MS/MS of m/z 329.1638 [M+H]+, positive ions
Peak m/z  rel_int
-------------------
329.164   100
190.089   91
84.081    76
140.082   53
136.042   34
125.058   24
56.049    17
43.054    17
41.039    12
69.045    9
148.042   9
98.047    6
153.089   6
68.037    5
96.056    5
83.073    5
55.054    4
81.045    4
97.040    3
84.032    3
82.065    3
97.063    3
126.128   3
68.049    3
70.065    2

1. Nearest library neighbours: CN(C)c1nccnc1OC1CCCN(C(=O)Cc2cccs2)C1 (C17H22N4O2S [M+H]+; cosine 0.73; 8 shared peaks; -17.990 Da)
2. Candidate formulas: C13H26ClFN2O4 (0.0 ppm), C14H24N4O3S (-1.2 ppm), C15H17FN8 (+1.5 ppm), C14H22ClFN6 (-4.0 ppm); 20 CHNOPSFCl formulas within 5 ppm
3. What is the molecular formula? C14H24N4O3S
4. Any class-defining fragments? 84.081 = tetrahydropyridinium (piperidine type)
5. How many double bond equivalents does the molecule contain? 5
6. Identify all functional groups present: sulfonamide, piperidine
7. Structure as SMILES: CCCS(=O)(=O)N1CCCC(Oc2nccnc2N(C)C)C1
8. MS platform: Orbitrap ID-X, MSn scans merged into one pseudo-MS2
9. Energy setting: stepped or merged NCE 20/30/40/60
